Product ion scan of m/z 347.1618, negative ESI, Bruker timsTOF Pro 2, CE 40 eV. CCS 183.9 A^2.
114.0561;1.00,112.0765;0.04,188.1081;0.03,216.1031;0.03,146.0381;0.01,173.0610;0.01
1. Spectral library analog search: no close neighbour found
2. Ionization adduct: [M-H]-
3. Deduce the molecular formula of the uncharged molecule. C18H24N2O5
4. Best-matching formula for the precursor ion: C18H23N2O5-
5. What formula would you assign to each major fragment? 188.1081 C12H14NO-, 114.0561 C5H8NO2-, 112.0765 C6H10NO-
6. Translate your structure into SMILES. CCOc1ccccc1C(CC(=O)N1CCCC1C(=O)O)NC(C)=O
